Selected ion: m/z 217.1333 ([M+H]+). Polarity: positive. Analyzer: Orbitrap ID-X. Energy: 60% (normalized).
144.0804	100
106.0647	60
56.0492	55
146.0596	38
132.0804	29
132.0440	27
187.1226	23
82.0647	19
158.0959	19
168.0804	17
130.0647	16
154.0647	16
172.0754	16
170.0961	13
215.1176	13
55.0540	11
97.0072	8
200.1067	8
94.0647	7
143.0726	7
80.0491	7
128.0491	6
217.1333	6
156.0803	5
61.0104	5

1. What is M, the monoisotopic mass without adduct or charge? 216.1263
2. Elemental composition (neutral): C13H16N2O
3. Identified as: 1'H-Spiro[piperidine-4,3'-quinolin]-2'(4'H)-one
4. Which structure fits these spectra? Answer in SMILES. O=C1Nc2ccccc2CC12CCNCC2
